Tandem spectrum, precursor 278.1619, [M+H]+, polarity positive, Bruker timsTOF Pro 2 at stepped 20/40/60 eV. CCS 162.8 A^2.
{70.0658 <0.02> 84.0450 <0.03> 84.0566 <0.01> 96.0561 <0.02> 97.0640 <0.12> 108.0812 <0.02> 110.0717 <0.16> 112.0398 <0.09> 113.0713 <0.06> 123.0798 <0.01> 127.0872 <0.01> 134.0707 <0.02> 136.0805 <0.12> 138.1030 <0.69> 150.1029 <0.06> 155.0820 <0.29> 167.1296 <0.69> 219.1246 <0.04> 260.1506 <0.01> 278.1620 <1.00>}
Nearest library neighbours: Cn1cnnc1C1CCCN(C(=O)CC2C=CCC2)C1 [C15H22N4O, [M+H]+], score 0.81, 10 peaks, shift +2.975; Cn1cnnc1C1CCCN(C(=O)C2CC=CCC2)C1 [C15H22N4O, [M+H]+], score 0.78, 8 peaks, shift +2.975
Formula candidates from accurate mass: C10H20FN5O3 (-1.4 ppm), C13H19N5O2 (+2.7 ppm), C12H24ClN3O2 (-3.9 ppm), C13H27NOS2 (+4.4 ppm); 9 CHNOPSFCl formulas within 10 ppm
Formula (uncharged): C13H19N5O2
Which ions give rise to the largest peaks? 167.1296 C8H15N4+; 155.0820 C7H11N2O2+; 138.1030 C7H12N3+; 110.0717 C5H8N3+; 97.0640 C6H9O+
Putative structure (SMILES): CN1C(=O)CC(N2CCCC(c3nncn3C)C2)C1=O
